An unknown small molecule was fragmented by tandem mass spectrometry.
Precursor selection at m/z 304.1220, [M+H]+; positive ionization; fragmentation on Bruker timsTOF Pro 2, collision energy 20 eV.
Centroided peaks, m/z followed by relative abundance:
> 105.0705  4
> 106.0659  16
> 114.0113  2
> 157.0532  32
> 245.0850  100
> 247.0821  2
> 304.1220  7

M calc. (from [M+H]+): 304.1220 - 1.0073 = 303.1147 Da
Taking C16H18ClN3O from the 35 candidates at 10 ppm (+2.9 ppm error, RDBE 9).
Explained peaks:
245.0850 C14H14ClN2+, loss of C2H5NO
157.0532 C7H10ClN2+, loss of C9H9NO
106.0659 C7H8N+, loss of C9H11ClN2O
105.0705 C8H9+, loss of C8H10ClN3O
Thus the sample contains 3-{[(3-chloropyridin-2-yl)methyl](methyl)amino}-3-phenylpropanamide (C16H18ClN3O), drawn as CN(Cc1ncccc1Cl)C(CC(N)=O)c1ccccc1.
